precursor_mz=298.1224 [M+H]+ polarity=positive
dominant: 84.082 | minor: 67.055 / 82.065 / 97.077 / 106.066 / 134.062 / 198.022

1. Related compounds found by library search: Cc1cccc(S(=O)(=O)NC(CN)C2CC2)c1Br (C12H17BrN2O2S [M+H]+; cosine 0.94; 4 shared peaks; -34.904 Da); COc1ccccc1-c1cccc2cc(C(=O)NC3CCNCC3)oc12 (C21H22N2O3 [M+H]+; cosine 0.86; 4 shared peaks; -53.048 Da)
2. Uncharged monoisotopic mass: 297.1147
3. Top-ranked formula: C13H19N3O3S
4. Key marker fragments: 84.082 = tetrahydropyridinium (piperidine type)
5. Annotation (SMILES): N(C1CCCNC1)S(=O)(=O)c1ccc(C)c(C(N)=O)c1
6. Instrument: Bruker timsTOF Pro 2
7. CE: 40 eV
8. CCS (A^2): 164.4
